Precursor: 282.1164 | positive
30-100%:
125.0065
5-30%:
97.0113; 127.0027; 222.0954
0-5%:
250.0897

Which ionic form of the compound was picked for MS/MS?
[M+H]+
What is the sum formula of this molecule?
C14H19NO3S
Precursor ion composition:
C14H20NO3S+
Major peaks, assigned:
222.0954 C12H16NOS+; 125.0065 C6H5OS+; 97.0113 C5H5S+
Best-matching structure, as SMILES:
COC(=O)C1(NC(=O)c2sccc2C)CCCCC1
Instrument:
Bruker timsTOF Pro 2
CE:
stepped 20/40/60 eV
Collision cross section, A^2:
159.6
